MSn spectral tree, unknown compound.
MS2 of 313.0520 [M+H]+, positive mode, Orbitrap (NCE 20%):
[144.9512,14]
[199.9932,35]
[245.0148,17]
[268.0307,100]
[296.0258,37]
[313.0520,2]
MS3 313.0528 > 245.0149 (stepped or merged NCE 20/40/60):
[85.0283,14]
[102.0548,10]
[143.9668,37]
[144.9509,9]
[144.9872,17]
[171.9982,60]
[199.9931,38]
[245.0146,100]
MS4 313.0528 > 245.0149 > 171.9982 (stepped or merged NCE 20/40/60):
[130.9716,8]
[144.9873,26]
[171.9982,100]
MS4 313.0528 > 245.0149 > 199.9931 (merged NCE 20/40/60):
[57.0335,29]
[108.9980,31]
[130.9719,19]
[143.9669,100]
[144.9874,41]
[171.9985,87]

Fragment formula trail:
C12H14ClN4O2S+ -(C3H4N2)-> C9H10ClN2O2S+ -(C2H3NO2)-> C7H7ClNS+
C12H14ClN4O2S+ -(C3H4N2)-> C9H10ClN2O2S+ -(CH3NO)-> C8H7ClNOS+
Which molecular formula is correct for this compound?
C12H13ClN4O2S
SMILES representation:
CC(Cn1cccn1)(NC(=O)c1cscc1Cl)C(N)=O
